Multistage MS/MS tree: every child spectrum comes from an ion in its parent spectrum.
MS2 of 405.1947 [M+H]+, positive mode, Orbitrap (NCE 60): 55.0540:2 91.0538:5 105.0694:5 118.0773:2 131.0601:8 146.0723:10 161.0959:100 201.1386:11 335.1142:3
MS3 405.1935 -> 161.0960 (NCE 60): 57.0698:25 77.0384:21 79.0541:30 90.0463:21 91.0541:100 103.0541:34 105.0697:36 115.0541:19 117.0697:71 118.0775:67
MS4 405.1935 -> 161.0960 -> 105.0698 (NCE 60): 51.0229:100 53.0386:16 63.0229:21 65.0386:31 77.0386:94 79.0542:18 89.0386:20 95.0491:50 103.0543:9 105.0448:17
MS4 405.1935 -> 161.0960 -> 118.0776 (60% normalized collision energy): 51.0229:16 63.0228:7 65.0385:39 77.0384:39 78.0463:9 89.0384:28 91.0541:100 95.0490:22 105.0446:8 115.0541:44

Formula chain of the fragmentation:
C20H29N4O3S+ -(C9H16N4O2S)-> C11H13O+ -(C3H4O)-> C8H9+
C20H29N4O3S+ -(C9H16N4O2S)-> C11H13O+ -(C2H3O)-> C9H10+
FORMULA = C20H28N4O3S
SMILES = Cn1cc(S(=O)(=O)N2CCCN(C(=O)c3ccc(C(C)(C)C)cc3)CC2)cn1
